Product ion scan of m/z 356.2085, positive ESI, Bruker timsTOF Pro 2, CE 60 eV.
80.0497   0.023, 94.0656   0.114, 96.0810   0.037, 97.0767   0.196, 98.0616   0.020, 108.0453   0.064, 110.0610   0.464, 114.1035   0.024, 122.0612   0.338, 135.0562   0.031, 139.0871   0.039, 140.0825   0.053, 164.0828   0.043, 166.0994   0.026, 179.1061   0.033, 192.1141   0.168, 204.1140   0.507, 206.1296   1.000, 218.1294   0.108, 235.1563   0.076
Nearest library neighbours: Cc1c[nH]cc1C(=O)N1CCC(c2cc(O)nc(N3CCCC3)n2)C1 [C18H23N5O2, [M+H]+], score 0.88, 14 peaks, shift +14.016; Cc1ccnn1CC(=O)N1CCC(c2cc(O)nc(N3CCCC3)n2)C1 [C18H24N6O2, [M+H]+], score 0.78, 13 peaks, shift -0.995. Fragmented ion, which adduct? [M+H]+. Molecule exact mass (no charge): 355.2008. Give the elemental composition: C19H25N5O2. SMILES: Cc1cc(C)c(C(=O)N2CCC(c3cc(O)nc(N4CCCC4)n3)C2)[nH]1.
